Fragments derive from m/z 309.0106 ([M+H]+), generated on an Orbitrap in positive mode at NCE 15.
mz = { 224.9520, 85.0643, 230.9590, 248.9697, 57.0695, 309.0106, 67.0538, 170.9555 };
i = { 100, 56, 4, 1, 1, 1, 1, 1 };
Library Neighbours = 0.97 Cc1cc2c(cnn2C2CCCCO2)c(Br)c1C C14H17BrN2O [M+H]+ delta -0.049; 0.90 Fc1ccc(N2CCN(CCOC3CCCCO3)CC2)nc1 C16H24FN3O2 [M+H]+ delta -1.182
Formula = C9H13IN2O2
Fragments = 224.9520 C4H6IN2O+; 85.0643 C5H9O+
Smiles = OCc1cn(C2CCCCO2)nc1I
